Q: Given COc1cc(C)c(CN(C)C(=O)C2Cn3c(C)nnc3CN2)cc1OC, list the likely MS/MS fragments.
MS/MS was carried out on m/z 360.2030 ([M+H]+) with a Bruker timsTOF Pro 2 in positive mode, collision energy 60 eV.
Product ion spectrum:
major (30-100%) at m/z 121.0651 [C8H9O+] 165.0916 [C10H13O2+].
moderate (5-30%) at m/z 79.0546 91.0547 [C7H7+] 104.0624 [C8H8+] 105.0703 [C8H9+] 107.0495 [C7H7O+] 120.0572 [C6H6N3+] 149.0600 [C9H9O2+] 150.0675 [C7H8N3O+].
minor (0-5%) at m/z 78.0467 103.0544 [C8H7+] 119.0492 [C8H7O+] 132.0572 [C7H6N3+] 135.0444 [C8H7O2+] 137.0826 [C6H9N4+].
Collision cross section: 177.1
